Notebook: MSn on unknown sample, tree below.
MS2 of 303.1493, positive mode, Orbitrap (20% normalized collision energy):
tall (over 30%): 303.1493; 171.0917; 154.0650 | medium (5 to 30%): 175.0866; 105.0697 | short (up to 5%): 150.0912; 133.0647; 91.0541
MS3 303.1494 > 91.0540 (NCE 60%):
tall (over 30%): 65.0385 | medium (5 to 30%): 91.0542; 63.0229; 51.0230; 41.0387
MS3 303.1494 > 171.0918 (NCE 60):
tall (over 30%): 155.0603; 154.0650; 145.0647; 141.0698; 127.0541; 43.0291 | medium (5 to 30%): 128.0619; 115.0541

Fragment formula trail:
C20H19N2O+ -(C13H12N2O)-> C7H7+
C20H19N2O+ -(C9H8O)-> C11H11N2+
Adduct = [M+H]+
Formula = C20H18N2O
Smiles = O=C(CCc1ccccc1)NN=Cc1cccc2ccccc12
